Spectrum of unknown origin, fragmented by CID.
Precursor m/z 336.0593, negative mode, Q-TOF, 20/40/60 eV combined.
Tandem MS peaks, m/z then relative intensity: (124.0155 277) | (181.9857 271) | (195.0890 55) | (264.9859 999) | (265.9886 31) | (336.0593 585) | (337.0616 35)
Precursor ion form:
[M-H]-
Monoisotopic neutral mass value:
337.0667
Base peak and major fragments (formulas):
264.9859 C9H5N4O2S2-; 181.9857 C6H4N3S2-
Composition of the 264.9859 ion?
C9H5N4O2S2-
From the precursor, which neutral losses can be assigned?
C4H9N (pyrrolidine) to 264.9859
What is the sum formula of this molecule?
C13H15N5O2S2
Structure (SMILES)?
O=C(CNC(=O)N1CCCC1)Nc1nnc(-c2ccsc2)s1
